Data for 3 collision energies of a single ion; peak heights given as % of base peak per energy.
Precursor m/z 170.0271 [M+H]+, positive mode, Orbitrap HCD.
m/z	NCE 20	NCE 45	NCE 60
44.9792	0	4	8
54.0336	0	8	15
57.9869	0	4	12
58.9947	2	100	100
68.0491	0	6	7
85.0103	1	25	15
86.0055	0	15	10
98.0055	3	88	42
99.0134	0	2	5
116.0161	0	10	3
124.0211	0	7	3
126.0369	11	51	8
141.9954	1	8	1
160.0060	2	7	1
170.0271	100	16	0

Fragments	126.0369 C6H8NS+, 98.0055 C4H4NS+, 86.0055 C3H4NS+
Formula	C7H7NO2S
Smiles	O=C(O)c1cnc(C2CC2)s1
